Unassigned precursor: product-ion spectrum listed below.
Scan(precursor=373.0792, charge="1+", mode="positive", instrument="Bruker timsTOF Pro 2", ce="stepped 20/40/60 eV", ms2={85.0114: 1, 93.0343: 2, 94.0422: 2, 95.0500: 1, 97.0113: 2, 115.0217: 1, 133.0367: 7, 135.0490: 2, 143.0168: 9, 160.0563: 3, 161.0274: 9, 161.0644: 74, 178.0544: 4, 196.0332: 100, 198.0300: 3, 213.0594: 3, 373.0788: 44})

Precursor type [M+H]+; M(neutral) = 373.0792 - 1.0073 = 372.0719 Da.
Accurate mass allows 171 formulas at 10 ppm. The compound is C16H18ClFN2O3S (+2.3 ppm, 8 rings plus double bonds).
Fragments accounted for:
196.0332 C10H8ClFN+, loss of C6H11NO3S
178.0544 C6H12NO3S+, loss of C10H7ClFN
Fragment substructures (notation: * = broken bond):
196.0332 *CCc1c[nH]c2cc(F)c(Cl)cc12
178.0544 *NC(=O)C1CCCS(=O)(=O)C1
The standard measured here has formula C16H18ClFN2O3S and structure O=C(NCCc1c[nH]c2cc(F)c(Cl)cc12)C1CCCS(=O)(=O)C1.
